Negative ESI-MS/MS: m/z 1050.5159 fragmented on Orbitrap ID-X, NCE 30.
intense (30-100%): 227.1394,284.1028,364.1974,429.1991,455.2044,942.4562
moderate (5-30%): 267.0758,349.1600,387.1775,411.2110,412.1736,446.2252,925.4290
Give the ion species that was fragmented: [M-H]-. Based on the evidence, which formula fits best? C52H69N13O11. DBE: 25. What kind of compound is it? Organic acids and derivatives > Carboxylic acids and derivatives > Amino acids, peptides, and analogues. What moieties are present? carboxylic acid, amide, phenol, carbamate, guanidine, benzene ring, pyridine. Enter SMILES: CCC(C)C(NC(=O)C1CCCN1C(=O)C(Cc1cnc[nH]1)NC(=O)C(CCCCNC(=O)C(CCCN=C(N)N)NC(=O)OCc1ccccc1)NC(=O)C(Cc1ccc(O)cc1)NC(=O)c1cccnc1)C(=O)O.
